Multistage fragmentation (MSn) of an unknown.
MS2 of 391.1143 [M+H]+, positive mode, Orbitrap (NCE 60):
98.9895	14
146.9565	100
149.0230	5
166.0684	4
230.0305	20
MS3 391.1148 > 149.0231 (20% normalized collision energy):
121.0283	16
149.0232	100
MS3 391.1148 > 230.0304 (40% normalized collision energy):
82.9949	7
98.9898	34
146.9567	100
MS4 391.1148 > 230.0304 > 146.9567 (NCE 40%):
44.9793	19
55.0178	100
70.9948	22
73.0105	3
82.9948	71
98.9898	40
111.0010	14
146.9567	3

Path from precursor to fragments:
C19H23N2O3S2+ -(C10H11NO)-> C9H12NO2S2+ -(C5H9N)-> C4H3O2S2+
FORMULA	C19H22N2O3S2
SMILES	C1CCC(C(=O)N2CCc3ccccc3C2)N(S(=O)(=O)c2cccs2)C1
